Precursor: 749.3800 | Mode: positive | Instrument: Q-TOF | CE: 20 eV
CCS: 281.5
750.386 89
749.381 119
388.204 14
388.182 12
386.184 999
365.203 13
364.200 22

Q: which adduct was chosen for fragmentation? [2M+Na]+
Formula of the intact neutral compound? C22H25N3O2
